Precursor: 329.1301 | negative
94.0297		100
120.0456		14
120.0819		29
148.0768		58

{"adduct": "[M-H]-", "candidate_formulas": "C14H23F4O2P (+0.6 ppm), C18H19FN2O3 (-1.8 ppm), C14H28Cl2O4 (+2.8 ppm), C11H24F2N4OS2 (+4.3 ppm), C13H22F4N2OS (-4.6 ppm); 31 CHNOPSFCl formulas within 5 ppm", "formula": "C18H19FN2O3", "smiles": "COc1cc(=O)n2c(c1C(=O)NCc1ccc(F)cc1)CCCC2", "instrument": "Orbitrap ID-X", "collision_energy": "NCE 60"}
